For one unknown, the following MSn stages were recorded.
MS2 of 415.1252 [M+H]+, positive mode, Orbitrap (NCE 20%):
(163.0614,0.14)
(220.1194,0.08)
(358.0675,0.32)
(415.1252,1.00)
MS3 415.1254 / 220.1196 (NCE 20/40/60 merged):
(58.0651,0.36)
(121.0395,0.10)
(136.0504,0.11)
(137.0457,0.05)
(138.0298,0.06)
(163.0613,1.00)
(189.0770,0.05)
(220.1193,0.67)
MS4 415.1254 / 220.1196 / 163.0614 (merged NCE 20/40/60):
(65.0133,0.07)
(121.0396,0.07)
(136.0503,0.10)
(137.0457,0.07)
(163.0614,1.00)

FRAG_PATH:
C17H19ClF3N6O+, minus C7H5ClF3N gives C10H14N5O+, minus C3H7N gives C7H7N4O+
Question: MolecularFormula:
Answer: C17H18ClF3N6O
Question: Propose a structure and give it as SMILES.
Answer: CN1CCN(c2ncc(NC(=O)Nc3ccc(Cl)c(C(F)(F)F)c3)cn2)CC1
